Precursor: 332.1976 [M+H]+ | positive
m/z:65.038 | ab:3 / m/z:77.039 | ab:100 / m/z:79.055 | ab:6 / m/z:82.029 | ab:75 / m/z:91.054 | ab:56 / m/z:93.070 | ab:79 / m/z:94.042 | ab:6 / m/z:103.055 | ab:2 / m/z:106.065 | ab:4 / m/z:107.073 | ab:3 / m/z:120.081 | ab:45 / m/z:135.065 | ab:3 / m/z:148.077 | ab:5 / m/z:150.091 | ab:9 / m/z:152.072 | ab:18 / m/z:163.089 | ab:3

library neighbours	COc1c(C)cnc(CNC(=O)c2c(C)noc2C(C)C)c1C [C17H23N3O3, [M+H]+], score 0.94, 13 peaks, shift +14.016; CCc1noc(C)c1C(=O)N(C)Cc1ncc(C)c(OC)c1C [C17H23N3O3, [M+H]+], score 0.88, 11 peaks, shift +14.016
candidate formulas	C15H26FN3O4 (-1.2 ppm), C18H25N3O3 (+2.2 ppm), C16H30NO4P (-2.8 ppm); 24 CHNOPSFCl formulas within 10 ppm
formula	C18H25N3O3
groups	amide; methoxy; pyridine
smiles	COc1c(C)cnc(CN(C)C(=O)c2c(C)noc2C(C)C)c1C
name	N-[(4-methoxy-3,5-dimethylpyridin-2-yl)methyl]-N,3-dimethyl-5-(propan-2-yl)-1,2-oxazole-4-carboxamide
instrument	Bruker timsTOF Pro 2
collision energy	60 eV
ccs	181.9
